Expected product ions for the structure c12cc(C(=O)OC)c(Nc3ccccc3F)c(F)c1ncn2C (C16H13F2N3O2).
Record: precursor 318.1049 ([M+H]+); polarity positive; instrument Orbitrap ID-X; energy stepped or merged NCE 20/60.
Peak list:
218.041	5
238.077	9
243.060	2
245.052	2
266.072	7
271.055	46
285.071	3
286.079	11
318.105	100
